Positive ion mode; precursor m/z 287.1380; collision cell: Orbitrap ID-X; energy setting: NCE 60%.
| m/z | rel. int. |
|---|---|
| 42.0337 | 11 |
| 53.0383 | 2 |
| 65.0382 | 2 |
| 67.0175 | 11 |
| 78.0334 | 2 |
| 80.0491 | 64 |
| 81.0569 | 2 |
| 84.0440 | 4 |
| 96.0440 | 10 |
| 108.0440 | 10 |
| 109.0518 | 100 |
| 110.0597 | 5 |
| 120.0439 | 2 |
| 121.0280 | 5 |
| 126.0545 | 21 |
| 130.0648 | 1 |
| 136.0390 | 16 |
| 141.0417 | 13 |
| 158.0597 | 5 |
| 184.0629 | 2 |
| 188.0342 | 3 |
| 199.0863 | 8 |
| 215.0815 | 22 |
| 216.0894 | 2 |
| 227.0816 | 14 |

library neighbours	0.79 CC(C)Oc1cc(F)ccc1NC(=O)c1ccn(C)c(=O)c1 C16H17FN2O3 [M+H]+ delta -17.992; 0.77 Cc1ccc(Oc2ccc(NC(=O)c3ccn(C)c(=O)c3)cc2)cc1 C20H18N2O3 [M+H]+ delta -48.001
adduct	[M+H]+
candidate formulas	C11H19ClN6O (-0.6 ppm), C9H15FN8O2 (+1.8 ppm), C16H18N2O3 (-3.6 ppm), C9H23N2O6P (+4.7 ppm); 16 CHNOPSFCl formulas within 5 ppm
formula	C16H18N2O3
precursor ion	C16H19N2O3+
groups	amide; benzene ring; pyridine
smiles	N(C(=O)c1ccn(C)c(=O)c1)c1ccccc1OC(C)C
